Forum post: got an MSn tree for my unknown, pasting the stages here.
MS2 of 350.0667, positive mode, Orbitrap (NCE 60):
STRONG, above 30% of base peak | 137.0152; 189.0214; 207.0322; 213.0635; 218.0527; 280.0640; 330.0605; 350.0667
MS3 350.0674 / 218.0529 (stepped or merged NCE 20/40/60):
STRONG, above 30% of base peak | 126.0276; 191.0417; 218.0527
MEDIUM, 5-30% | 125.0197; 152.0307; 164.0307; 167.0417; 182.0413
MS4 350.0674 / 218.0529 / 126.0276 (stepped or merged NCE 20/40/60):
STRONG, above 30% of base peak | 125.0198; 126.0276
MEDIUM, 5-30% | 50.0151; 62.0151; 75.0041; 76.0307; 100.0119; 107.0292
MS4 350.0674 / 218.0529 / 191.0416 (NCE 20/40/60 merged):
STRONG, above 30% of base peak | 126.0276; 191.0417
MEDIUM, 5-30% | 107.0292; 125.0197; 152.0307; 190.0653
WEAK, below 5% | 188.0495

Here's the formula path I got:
C17H12ClF3N3+, minus C6H6ClF gives C11H6F2N3+, minus C4H2N3 gives C7H4F2+
C17H12ClF3N3+, minus C6H6ClF gives C11H6F2N3+, minus CHN gives C10H5F2N2+
What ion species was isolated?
[M+H]+
Formula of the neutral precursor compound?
C17H11ClF3N3
Please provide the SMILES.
c1cc(Cl)cc(-c2ccnc(Nc3ccc(C(F)(F)F)cc3)n2)c1
